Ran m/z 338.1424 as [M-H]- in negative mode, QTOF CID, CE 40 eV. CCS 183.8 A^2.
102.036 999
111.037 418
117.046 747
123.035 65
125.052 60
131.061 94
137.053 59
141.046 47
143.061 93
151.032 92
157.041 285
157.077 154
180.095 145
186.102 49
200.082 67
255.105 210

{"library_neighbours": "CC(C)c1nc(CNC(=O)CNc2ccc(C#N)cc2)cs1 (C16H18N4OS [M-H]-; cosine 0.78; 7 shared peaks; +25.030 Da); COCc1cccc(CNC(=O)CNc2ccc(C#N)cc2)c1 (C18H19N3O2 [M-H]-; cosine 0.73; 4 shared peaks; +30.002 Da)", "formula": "C18H18FN5O", "smiles": "N#Cc1ccc(NCC(=O)N2CCN(c3ccc(F)cn3)CC2)cc1"}
